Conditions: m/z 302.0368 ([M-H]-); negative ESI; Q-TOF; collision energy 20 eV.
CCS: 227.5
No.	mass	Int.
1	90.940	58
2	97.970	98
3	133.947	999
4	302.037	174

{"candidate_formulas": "C11H14ClN3O3S (-1.2 ppm), C11H11ClF5NO (-2.8 ppm), C11H13NO7S (+9.3 ppm); 59 CHNOPSFCl formulas within 10 ppm", "formula": "C11H14ClN3O3S", "fragments": "133.947 C3HClNOS-, 97.970 C3NOS-", "smiles": "CNC(=O)C1CCCCN1C(=O)c1snc(O)c1Cl", "name": "1-(4-chloro-3-hydroxy-1,2-thiazole-5-carbonyl)-N-methylpiperidine-2-carboxamide"}
